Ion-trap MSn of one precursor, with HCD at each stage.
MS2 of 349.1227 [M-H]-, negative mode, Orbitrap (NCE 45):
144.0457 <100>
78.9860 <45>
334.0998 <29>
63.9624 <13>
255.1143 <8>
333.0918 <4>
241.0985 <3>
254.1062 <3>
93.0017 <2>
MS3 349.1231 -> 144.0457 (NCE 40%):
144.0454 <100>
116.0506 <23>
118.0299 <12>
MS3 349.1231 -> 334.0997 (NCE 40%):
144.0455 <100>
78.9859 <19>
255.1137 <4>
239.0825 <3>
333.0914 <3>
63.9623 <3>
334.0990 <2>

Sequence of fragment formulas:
C17H21N2O4S- -(C8H15NO3S)-> C9H6NO-
C17H21N2O4S- -(CH3)-> C16H18N2O4S-
1. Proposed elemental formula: C17H22N2O4S
2. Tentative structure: COc1ccc2[nH]cc(CC(=O)N3CCC(CS(C)(=O)=O)C3)c2c1
